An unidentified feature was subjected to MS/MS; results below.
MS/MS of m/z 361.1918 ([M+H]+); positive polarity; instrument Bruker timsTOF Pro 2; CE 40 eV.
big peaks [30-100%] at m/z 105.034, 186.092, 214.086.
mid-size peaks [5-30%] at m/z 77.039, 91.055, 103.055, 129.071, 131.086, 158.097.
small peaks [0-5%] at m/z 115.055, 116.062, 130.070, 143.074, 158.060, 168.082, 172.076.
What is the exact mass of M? 360.1838. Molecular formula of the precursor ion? C23H25N2O2+. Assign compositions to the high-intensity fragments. 214.086 C13H12NO2+; 186.092 C12H12NO+; 105.034 C7H5O+. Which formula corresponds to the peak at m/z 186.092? C12H12NO+. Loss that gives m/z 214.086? C10H13N. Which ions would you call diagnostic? 77.039 = phenyl. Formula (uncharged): C23H24N2O2. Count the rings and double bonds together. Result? 13. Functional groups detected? amide, benzene ring. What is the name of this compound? 4-(5-phenyl-1,3-oxazol-2-yl)-N-[(1-phenylcyclopropyl)methyl]butanamide. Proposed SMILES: c1ccccc1-c1cnc(CCCC(=O)NCC2(c3ccccc3)CC2)o1.
